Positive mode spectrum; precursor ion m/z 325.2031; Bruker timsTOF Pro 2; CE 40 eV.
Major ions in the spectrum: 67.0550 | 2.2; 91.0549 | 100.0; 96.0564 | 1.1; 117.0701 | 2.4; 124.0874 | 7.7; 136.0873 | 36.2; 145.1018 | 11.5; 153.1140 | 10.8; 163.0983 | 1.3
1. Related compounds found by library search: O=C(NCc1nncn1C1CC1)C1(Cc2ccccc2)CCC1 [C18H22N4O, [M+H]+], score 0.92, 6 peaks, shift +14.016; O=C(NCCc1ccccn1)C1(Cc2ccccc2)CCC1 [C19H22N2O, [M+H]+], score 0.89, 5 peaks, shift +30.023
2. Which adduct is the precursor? [M+H]+
3. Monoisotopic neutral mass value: 324.1950
4. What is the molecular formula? C19H24N4O
5. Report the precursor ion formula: C19H25N4O+
6. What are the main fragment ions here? 145.1018 C11H13+, 136.0873 C7H10N3+, 91.0549 C7H7+
7. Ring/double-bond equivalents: 10
8. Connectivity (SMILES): O=C(NCCc1nncn1C1CC1)C1(Cc2ccccc2)CCC1
